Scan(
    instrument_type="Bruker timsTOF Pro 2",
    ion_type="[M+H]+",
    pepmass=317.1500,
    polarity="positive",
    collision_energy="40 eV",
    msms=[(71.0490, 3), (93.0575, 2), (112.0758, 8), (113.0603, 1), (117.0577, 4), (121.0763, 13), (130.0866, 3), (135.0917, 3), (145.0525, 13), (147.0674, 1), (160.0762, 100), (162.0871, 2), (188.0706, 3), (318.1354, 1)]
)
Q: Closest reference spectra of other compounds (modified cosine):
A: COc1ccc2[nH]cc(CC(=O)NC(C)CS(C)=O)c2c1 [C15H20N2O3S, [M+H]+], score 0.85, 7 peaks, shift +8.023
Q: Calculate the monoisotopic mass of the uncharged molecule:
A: 316.1423
Q: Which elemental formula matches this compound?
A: C17H20N2O4
Q: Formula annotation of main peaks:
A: 160.0762 C10H10NO+; 145.0525 C9H7NO+; 117.0577 C8H7N+; 112.0758 C6H10NO+; 71.0490 C4H7O+
Q: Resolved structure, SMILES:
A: COc1ccc2[nH]cc(CC(=O)NC3CC(CC(=O)O)C3)c2c1
